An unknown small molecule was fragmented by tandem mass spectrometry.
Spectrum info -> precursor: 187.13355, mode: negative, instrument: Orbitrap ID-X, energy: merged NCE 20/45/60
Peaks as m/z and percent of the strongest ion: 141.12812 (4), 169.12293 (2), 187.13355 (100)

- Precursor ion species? [M-H]-
- Name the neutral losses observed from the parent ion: CH2O2 (formic acid (or H2O + CO)) to 141.12812
- Formula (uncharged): C10H20O3
- Anyone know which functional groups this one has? carboxylic acid, alcohol, long alkyl chain
- What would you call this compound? 10-Hydroxydecanoic acid
- Elucidated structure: O=C(O)CCCCCCCCCO
